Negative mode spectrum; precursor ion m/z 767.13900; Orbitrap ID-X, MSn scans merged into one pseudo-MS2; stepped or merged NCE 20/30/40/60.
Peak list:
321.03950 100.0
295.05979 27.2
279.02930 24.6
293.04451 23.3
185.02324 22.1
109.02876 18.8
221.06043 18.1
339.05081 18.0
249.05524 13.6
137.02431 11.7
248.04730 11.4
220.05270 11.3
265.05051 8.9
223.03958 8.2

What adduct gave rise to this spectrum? [M+Cl]-
Which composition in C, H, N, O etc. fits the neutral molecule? C37H32O16
Exercise: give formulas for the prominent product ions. 339.05081 C18H11O7-; 321.03950 C18H9O6-; 293.04451 C17H9O5-; 279.02930 C16H7O5-; 249.05524 C16H9O3-; 248.04730 C16H8O3-; 221.06043 C15H9O2-; 137.02431 C7H5O3-
Annotated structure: COC(=O)C(Cc1ccc(O)c(O)c1)OC(=O)C=Cc1ccc(O)c2c1C(C(=O)OC(Cc1ccc(O)c(O)c1)C(=O)O)C(c1ccc(O)c(O)c1)O2
Library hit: 9'-Methyl lithospermate B
